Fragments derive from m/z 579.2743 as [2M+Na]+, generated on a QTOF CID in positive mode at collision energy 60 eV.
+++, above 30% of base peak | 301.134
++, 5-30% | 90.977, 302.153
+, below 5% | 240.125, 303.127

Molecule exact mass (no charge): 278.1419
Give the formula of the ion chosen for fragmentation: C36H36N4NaO2+
Suggest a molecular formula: C18H18N2O
Degree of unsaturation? 11
functional_groups: amide, benzene ring, indole
Canonical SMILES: CC(C)c1ccc(NC(=O)c2c[nH]c3ccccc23)cc1
Name: N-[4-(propan-2-yl)phenyl]-1H-indole-3-carboxamide
